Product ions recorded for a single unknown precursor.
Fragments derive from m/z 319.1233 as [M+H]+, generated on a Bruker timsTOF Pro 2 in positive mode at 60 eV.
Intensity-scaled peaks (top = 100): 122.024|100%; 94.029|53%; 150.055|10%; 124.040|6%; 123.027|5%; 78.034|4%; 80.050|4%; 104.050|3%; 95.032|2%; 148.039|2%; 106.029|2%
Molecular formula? C15H18N4O2S
Which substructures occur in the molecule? amide; tertiary amine; pyridine; thiazole
Best-matching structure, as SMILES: CCOc1ncccc1C(=O)Nc1nc2c(s1)CN(C)CC2
